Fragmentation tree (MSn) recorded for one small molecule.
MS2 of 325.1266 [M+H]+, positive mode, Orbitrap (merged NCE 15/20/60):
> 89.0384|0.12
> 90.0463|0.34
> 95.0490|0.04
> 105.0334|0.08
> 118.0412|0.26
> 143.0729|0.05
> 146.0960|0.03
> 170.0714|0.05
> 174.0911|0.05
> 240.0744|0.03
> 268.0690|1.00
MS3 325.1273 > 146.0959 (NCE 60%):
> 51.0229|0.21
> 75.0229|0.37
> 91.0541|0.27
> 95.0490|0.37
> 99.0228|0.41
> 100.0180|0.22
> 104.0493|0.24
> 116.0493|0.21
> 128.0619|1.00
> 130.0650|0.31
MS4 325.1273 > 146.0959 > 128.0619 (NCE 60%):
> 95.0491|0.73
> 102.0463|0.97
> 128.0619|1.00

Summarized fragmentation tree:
C15H16F3N4O+ -(C5H4F3N3O)-> C10H12N+ -(H4N)-> C10H8+
Question: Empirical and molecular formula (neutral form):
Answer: C15H15F3N4O
Question: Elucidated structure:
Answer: Nc1cn(Cc2ccc(C(=O)NC3CC3)cc2)nc1C(F)(F)F
